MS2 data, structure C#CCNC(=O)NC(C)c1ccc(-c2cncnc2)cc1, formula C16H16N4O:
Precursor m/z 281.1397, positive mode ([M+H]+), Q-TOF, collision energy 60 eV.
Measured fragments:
156.069:100
183.092:65
184.088:39
182.072:25
155.061:21
128.062:11
130.066:9
102.047:5
103.054:5
127.055:5
128.050:3
CCS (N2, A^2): 180.0
